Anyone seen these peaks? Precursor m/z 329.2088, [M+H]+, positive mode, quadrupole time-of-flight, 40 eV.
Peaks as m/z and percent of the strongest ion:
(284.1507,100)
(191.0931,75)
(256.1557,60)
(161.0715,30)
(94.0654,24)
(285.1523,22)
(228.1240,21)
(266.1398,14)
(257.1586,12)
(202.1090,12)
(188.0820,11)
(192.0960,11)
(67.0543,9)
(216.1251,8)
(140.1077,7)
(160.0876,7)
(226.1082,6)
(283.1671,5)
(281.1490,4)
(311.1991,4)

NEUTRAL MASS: 328.2012
PRECURSOR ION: C17H25N6O+
FRAGMENTS: 284.1507 C15H18N5O+; 256.1557 C14H18N5+; 228.1240 C12H14N5+; 191.0931 C9H11N4O+; 94.0654 C6H8N+
NEUTRAL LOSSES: C2H7N (dimethylamine or ethylamine) to 284.1507
FORMULA: C17H24N6O
RDBE: 9
GROUPS: amide, aniline nitrogen, piperidine, pyrazole
SMILES: Cc1cc(C)nn1-c1ccc(N2CCCC(C(=O)NCC)C2)nn1
